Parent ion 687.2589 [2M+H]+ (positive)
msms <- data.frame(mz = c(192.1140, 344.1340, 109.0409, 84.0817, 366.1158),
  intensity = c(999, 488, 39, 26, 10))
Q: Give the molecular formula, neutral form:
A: C14H16F3N5O2
Q: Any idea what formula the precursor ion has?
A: C28H33F6N10O4+
Q: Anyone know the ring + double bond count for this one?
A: 8
Q: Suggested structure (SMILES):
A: Cc1cc(C(=O)N2CCCCC2c2nnc(CC(F)(F)F)o2)[nH]n1
Q: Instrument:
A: Bruker timsTOF Pro 2
Q: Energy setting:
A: 40 eV
Q: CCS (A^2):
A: 253.3
